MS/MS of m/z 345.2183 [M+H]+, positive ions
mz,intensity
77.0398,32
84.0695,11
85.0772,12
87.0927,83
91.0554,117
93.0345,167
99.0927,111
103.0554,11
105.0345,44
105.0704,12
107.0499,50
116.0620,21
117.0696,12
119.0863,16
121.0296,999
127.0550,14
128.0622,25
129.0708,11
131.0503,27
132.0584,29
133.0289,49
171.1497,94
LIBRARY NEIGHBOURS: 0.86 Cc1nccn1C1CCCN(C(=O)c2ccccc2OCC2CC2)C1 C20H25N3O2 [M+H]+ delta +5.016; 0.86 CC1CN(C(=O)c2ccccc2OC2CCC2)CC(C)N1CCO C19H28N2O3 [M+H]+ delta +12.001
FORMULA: C20H28N2O3
FRAGMENTS: 121.0296 C7H5O2+; 93.0345 C6H5O+; 91.0554 C7H7+
DIAGNOSTIC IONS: 105.0345 = benzoyl, 77.0398 = phenyl
GROUPS: amide, tertiary amine, benzene ring, piperazine
SMILES: O=C(c1ccccc1OCC1CC1)N1CCN(C2CCOCC2)CC1
INSTRUMENT: Bruker timsTOF Pro 2
COLLISION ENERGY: 60 eV
CCS: 181.1
